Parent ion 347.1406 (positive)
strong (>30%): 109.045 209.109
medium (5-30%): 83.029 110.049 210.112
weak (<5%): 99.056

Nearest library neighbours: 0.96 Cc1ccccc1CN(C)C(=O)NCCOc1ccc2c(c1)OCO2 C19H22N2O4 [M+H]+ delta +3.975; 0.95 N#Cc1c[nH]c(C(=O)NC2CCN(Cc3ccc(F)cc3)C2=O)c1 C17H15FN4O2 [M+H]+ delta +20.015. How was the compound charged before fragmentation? [M+H]+. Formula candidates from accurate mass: C18H19FN2O4 (+1.3 ppm), C16H21F3N2OS (+1.9 ppm), C14H15FN8O2 (+9.0 ppm); 80 CHNOPSFCl formulas within 10 ppm. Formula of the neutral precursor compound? C18H19FN2O4. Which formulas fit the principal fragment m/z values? 209.109 C11H14FN2O+, 109.045 C7H6F+. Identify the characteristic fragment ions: 109.045 = fluorobenzyl. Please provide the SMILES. CN(Cc1ccc(F)cc1)C(=O)NCCOc1ccc2c(c1)OCO2. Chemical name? 3-[2-(1,3-dioxaindan-5-yloxy)ethyl]-1-[(4-fluorophenyl)methyl]-1-methylurea. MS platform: Bruker timsTOF Pro 2. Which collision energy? stepped 20/40/60 eV. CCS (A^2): 182.7.
